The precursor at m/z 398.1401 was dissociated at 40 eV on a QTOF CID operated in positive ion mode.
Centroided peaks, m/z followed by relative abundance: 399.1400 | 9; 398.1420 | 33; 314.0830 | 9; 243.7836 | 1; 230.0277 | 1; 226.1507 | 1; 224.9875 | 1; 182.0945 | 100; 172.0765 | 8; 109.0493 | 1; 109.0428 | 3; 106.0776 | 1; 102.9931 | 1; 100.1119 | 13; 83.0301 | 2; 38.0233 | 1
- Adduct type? [M+Na]+
- What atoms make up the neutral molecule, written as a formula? C20H25NO4S
- Molecular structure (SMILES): C1CC1C(CO)N(Cc1ccccc1)S(=O)(=O)c1ccc(OC)cc1C
